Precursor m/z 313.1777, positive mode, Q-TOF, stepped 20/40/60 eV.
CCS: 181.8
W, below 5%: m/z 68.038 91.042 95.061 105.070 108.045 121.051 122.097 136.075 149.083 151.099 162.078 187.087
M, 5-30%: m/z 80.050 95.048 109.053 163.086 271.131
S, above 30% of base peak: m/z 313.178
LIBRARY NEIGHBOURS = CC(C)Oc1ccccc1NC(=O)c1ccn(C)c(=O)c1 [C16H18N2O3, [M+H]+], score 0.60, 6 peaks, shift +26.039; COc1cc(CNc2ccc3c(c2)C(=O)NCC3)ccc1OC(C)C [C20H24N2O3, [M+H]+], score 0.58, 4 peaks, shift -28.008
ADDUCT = [M+H]+
NEUTRAL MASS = 312.1699
CANDIDATE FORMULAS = C18H23F3O (+1.0 ppm), C16H20N6O (+1.8 ppm), C12H25FN2O6 (+2.4 ppm), C20H24O3 (-6.8 ppm), C12H26ClFN4O2 (-7.7 ppm); 31 CHNOPSFCl formulas within 10 ppm
FORMULA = C16H20N6O
FRAGMENTS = 271.131 C13H15N6O+, 163.086 C9H11N2O+, 136.075 C8H10NO+, 91.042 C6H5N+, 80.050 C5H6N+
NEUTRAL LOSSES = C3H6 (propene) to 271.131
GROUPS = pyridine; pyrimidine
SMILES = CCCOc1cc(CNc2c(C)c(C)nc3ncnn23)ccn1
